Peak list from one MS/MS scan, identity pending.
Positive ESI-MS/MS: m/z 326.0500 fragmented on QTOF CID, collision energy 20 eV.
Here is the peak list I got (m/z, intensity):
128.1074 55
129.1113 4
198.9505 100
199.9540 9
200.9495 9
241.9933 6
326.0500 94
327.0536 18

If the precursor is [M+H]+, then M = 326.0500 - 1.0073 = 325.0427 Da.
Elemental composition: C13H16BrN3O2, +0.4 ppm, RDBE 7.
With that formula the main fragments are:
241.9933 C8H9BrN3O+, loss of C5H8O
198.9505 C6H4BrN2O+, loss of C7H13NO
128.1074 C7H14NO+, loss of C6H3BrN2O
All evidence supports C13H16BrN3O2 with the connectivity O=C(Nc1cncc(Br)c1)N1CCOCC2(CC2)C1.
